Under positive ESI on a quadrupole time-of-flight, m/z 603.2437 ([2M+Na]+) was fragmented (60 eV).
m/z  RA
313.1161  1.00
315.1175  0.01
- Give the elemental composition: C15H18N2O4
